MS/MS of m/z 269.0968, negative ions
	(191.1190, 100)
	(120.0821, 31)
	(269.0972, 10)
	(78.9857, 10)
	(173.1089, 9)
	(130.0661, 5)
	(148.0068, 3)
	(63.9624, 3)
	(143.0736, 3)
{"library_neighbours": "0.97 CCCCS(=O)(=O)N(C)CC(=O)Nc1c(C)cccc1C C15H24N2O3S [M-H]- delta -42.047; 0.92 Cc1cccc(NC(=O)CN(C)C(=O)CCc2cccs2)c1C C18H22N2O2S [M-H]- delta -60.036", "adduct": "[M-H]-", "candidate_formulas": "C12H18N2O3S (+1.0 ppm), C7H13F3N6O2 (-4.2 ppm), C9H16F2N2O5 (+5.0 ppm), C17H15FO2 (-5.7 ppm), C12H18F4S (-9.1 ppm); 29 CHNOPSFCl formulas within 10 ppm", "formula": "C12H18N2O3S", "fragments": "191.1190 C11H15N2O-, 173.1089 C11H13N2-, 130.0661 C9H8N-, 120.0821 C8H10N-, 78.9857 CH3O2S-", "rdbe": "5", "groups": "amide; sulfonamide; benzene ring", "smiles": "Cc1cccc(C)c1NC(=O)CN(C)S(C)(=O)=O", "instrument": "Bruker timsTOF Pro 2", "collision_energy": "stepped 20/40/60 eV", "ccs": "159.7"}
